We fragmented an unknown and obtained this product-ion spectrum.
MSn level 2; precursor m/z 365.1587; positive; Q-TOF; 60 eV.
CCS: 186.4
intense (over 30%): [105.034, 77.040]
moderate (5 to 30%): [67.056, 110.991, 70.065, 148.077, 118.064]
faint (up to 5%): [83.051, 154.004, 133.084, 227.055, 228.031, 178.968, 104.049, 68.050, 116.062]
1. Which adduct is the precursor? [M+Na]+
2. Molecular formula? C18H22N4O3
3. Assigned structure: CC(=O)NC(C)(C)c1noc(C2CCCN2C(=O)c2ccccc2)n1
